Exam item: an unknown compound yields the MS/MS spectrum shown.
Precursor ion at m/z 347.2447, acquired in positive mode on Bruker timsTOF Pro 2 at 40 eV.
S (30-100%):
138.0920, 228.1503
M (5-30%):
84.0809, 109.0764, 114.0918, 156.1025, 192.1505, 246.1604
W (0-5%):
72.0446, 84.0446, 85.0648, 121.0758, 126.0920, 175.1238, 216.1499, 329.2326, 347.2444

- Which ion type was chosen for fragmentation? [M+H]+
- Molecular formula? C19H30N4O2
- Known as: 2,2-dimethyl-N-[3-(2-{[(6-methylpyridin-2-yl)amino]methyl}pyrrolidin-1-yl)-3-oxopropyl]propanamide
- Please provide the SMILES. Cc1cccc(NCC2CCCN2C(=O)CCNC(=O)C(C)(C)C)n1
